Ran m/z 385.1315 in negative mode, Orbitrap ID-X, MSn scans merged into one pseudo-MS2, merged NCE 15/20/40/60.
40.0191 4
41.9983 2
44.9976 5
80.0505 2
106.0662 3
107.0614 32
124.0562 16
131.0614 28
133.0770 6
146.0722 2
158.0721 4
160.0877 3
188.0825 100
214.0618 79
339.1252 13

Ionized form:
[M+HCOO]-
Monoisotopic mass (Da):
340.1336
Formulas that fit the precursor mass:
C18H17FN4O2 (-0.8 ppm), C10H21FN6O4S (+1.2 ppm), C10H19ClF2N8O (-1.6 ppm), C17H21FO6 (+3.2 ppm), C13H20N6O3S (+4.5 ppm); 31 CHNOPSFCl formulas within 5 ppm
Q: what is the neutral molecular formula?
C18H17FN4O2
Main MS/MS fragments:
214.0618 C11H8N3O2-, 188.0825 C10H10N3O-, 131.0614 C8H7N2-
Characteristic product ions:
41.9983 = cyanate
Output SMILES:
Cc1ccn2c(=O)c(NC(=O)Nc3ccc(C)c(F)c3)c(C)nc2c1
